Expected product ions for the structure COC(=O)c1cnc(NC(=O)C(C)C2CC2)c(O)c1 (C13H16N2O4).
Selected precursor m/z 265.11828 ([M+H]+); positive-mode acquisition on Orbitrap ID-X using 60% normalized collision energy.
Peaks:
41.03845 50 C3H5+
53.03838 10 C4H5+
55.01765 3 C3H3O+
67.01757 4 C4H3O+
69.03323 8 C4H5O+
69.06960 84 C5H9+
80.04925 9 C5H6N+
96.04416 13 C5H6NO+
109.01562 7 C5H3NO2+
109.03940 5 C5H5N2O+
110.04725 19 C5H6N2O+
119.02385 15 C6H3N2O+
123.05508 7 C6H7N2O+
124.03911 13 C6H6NO2+
125.02314 12
127.05003 7 C5H7N2O2+
137.03450 7 C6H5N2O2+
169.06091 100 C7H9N2O3+
170.04491 29
195.04028 16 C8H7N2O4+
